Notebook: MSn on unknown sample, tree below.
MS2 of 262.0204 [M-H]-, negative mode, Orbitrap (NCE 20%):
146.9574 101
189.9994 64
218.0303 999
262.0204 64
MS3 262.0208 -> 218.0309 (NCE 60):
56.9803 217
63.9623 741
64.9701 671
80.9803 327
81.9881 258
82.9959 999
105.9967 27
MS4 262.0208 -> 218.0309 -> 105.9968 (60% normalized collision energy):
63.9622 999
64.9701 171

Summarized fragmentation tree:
C9H12NO4S2- -(CO2)-> C8H12NO2S2- -(C6H8S)-> C2H4NO2S-
- Formula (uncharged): C9H13NO4S2
- Proposed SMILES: CCN(CC)S(=O)(=O)c1csc(C(=O)O)c1
